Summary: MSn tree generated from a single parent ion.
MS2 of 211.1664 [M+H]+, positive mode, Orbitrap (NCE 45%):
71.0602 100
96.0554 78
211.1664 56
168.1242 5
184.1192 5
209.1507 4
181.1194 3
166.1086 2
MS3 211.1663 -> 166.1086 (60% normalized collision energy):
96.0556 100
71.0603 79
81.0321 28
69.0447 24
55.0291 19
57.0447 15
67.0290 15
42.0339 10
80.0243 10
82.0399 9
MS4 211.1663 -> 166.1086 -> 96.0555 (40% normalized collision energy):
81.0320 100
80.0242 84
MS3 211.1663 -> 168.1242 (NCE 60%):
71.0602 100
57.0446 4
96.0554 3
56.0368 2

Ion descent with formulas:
C9H19N6+ -(C2H7N)-> C7H12N5+
C9H19N6+ -(C2H5N)-> C7H14N5+
{"formula": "C9H18N6", "class": "Amines", "smiles": "CN(C)c1nc(N(C)C)nc(N(C)C)n1", "name": "altretamine"}
